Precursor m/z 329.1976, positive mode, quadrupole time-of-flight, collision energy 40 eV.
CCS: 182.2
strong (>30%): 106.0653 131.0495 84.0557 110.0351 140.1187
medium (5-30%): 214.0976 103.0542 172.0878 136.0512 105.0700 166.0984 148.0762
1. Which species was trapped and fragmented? [M+H]+
2. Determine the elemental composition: C18H24N4O2
3. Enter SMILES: CC(C)Cn1nccc1NC(=O)CC(NC(C)=O)c1ccccc1
4. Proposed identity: 3-acetamido-N-[1-(2-methylpropyl)-1H-pyrazol-5-yl]-3-phenylpropanamide
